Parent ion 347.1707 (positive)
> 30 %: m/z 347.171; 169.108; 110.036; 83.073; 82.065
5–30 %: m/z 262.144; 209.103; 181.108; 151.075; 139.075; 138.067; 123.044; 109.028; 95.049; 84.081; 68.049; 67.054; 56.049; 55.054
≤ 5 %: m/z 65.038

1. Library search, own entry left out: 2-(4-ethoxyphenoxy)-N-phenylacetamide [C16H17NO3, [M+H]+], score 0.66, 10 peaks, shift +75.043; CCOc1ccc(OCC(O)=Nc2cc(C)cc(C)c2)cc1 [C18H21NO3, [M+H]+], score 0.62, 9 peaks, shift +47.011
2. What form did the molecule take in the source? [M+H]+
3. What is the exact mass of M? 346.1641
4. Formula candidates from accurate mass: C13H27FO9 (-1.4 ppm), C17H22N4O4 (-2.0 ppm), C10H22N10O2S (-4.0 ppm), C10H27N4O7P (+4.9 ppm); 28 CHNOPSFCl formulas within 5 ppm
5. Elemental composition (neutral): C17H22N4O4
6. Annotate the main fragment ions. 181.108 C8H13N4O+; 169.108 C7H13N4O+; 151.075 C9H11O2+; 123.044 C7H7O2+; 95.049 C6H7O+; 84.081 C5H10N+; 83.073 C5H9N+; 82.065 C5H8N+
7. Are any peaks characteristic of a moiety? 84.081 = tetrahydropyridinium (piperidine type)
8. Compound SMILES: CCOc1ccc(OCC(=O)N2CCC(n3cn[nH]c3=O)CC2)cc1
9. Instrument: Orbitrap ID-X
10. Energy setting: merged NCE 15/20/60
